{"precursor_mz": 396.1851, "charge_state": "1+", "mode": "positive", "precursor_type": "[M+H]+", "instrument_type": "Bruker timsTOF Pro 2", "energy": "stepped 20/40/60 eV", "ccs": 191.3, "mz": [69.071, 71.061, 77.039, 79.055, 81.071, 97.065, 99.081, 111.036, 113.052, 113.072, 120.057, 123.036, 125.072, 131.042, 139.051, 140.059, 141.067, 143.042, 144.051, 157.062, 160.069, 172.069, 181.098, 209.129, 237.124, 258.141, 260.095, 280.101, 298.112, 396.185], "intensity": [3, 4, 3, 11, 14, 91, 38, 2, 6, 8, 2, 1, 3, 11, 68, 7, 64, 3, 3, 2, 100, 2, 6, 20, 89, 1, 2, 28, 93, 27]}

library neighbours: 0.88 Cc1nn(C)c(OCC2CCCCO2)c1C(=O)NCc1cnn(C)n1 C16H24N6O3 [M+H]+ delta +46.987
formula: C18H23F2N5O3
rdbe: 9
name: N-{[4-(difluoromethyl)pyrimidin-2-yl]methyl}-1,3-dimethyl-5-[(oxan-2-yl)methoxy]-1H-pyrazole-4-carboxamide
smiles: Cc1nn(C)c(OCC2CCCCO2)c1C(=O)NCc1nccc(C(F)F)n1
